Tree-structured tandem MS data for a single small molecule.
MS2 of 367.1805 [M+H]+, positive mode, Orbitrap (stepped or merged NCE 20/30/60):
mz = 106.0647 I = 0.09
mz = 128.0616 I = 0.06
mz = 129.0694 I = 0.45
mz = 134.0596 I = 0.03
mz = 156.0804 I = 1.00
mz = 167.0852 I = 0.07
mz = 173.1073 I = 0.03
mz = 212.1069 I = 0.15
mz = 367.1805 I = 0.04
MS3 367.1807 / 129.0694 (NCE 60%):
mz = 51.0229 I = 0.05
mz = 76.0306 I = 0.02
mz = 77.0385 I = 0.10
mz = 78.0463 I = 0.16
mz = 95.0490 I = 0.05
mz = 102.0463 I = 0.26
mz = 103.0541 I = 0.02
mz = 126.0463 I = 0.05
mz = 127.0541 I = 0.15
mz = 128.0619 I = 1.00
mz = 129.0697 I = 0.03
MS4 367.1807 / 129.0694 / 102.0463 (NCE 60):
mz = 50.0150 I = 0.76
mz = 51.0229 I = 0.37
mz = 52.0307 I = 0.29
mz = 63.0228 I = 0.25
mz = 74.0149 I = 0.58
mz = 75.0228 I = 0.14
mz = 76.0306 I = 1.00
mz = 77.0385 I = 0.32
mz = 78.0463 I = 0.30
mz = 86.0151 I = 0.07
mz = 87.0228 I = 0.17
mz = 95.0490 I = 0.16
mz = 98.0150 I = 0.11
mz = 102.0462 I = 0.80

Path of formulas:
C25H23N2O+, minus C15H14N2O gives C10H9+, minus C2H3 gives C8H6+
formula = C25H22N2O
name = 2,2-diphenyl-1-(1,3,4,5-tetrahydro-2H-pyrido[4,3-b]indol-2-yl)ethanone
smiles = O=C(C(c1ccccc1)c1ccccc1)N1CCc2[nH]c3ccccc3c2C1
